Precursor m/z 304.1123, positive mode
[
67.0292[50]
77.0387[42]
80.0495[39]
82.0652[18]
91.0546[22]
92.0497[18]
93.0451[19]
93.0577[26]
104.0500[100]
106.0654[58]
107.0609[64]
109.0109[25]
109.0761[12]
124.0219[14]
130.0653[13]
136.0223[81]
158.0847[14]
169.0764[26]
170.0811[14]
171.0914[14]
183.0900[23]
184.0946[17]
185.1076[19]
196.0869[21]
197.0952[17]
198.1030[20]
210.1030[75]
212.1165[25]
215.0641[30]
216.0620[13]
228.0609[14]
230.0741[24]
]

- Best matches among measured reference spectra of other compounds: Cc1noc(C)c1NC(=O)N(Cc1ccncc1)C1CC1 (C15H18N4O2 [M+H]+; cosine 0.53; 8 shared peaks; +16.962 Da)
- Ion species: [M+H]+
- Which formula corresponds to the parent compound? C15H17N3O2S
- Main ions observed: 136.0223 C7H6NS+, 107.0609 C6H7N2+, 104.0500 C7H6N+
- Translate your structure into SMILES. COCC(=O)Nc1ccc(Sc2nc(C)cc(C)n2)cc1
- Compound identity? N-{4-[(4,6-dimethylpyrimidin-2-yl)sulfanyl]phenyl}-2-methoxyacetamide
- MS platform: Bruker timsTOF Pro 2
- CE: 60 eV
- CCS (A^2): 174.0
